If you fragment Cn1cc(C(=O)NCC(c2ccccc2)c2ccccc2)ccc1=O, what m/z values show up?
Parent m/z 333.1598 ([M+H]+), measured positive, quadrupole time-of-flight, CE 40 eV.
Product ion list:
333.1596 9 C21H21N2O2+
166.0745 5 C8H10N2O2+
165.0664 4 C8H9N2O2+
153.0666 5 C7H9N2O2+
138.0550 4 C7H8NO2+
137.0469 5 C7H7NO2+
136.0399 8 C7H6NO2+
123.0680 2
109.0525 100 C6H7NO+
80.0499 3 C5H6N+
